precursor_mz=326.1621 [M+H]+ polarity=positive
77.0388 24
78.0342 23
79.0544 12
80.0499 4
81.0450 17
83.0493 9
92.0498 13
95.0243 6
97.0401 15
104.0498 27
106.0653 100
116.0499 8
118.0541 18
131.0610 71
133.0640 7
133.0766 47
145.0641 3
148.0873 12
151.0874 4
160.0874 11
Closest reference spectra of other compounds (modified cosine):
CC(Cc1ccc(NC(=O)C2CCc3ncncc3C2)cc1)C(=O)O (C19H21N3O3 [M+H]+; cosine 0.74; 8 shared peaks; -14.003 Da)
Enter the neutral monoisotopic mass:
325.1539
What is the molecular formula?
C17H19N5O2
Main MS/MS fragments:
133.0766 C8H9N2+; 131.0610 C8H7N2+; 118.0541 C7H6N2+; 106.0653 C7H8N+; 104.0498 C7H6N+; 81.0450 C4H5N2+; 78.0342 C5H4N+; 77.0388 C6H5+
State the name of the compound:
3-ethyl-2-{5-[(2S,3S)-3-[(1H-imidazol-1-yl)methyl]oxolan-2-yl]-1,2,4-oxadiazol-3-yl}pyridine
What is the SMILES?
CCc1cccnc1-c1noc(C2OCCC2Cn2ccnc2)n1
Instrument:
Bruker timsTOF Pro 2
Collision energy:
60 eV
Collision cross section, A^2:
171.1
